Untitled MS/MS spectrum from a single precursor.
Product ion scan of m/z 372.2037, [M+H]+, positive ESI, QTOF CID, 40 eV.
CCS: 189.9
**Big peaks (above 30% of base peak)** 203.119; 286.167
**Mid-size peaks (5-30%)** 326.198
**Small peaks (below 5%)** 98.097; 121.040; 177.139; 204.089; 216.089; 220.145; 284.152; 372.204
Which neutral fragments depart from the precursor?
CH2O2 (formic acid (or H2O + CO)) to 326.198
What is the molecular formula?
C19H25N5O3
Which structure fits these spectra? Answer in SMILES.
CC(C)(C(=O)O)n1cc(NC(=O)c2ccc(N3CCCCCC3)nc2)cn1
